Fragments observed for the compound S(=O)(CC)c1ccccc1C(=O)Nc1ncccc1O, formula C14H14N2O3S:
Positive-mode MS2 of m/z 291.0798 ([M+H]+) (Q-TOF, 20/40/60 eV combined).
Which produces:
<peaks>
97.0112/11,
109.0113/15,
111.0558/3,
125.0064/7,
153.0014/81,
181.0332/100
</peaks>
